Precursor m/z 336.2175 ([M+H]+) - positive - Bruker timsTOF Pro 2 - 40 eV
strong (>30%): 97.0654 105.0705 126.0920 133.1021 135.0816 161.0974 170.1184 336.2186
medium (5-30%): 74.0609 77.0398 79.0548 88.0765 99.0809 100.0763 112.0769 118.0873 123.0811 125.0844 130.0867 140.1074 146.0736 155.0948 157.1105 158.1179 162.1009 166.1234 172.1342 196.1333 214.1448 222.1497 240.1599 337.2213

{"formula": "C19H29NO4", "fragments": "170.1184 C9H16NO2+, 161.0974 C11H13O+, 97.0654 C6H9O+", "diagnostic_ions": "100.0763 = methylene-morpholinium", "rdbe": "6", "groups": "alcohol, tertiary amine, benzene ring, morpholine", "smiles": "Cc1cc(C)cc(OCC(O)CN2CCOC3(CCOCC3)C2)c1"}
